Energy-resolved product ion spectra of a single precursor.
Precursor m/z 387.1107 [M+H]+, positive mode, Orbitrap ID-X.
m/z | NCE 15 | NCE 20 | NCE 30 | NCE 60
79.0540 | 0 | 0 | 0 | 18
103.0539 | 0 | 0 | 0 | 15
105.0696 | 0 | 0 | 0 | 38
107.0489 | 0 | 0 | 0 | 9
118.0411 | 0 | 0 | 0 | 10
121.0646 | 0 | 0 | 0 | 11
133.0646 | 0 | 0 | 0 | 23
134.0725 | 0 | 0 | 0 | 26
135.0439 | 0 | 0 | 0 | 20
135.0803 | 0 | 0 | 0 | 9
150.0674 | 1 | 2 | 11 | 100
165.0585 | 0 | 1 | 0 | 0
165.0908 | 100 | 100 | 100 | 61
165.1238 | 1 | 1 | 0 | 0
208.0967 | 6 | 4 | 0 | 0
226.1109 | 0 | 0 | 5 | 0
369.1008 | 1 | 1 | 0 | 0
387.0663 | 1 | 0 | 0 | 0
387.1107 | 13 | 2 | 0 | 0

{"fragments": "165.0908 C10H13O2+, 135.0439 C8H7O2+, 133.0646 C9H9O+, 121.0646 C8H9O+, 105.0696 C8H9+, 103.0539 C8H7+, 79.0540 C6H7+", "formula": "C20H19ClN2O4", "smiles": "O=C(NCCc1ccc(OC)c(OC)c1)c1cc(-c2ccccc2Cl)on1"}
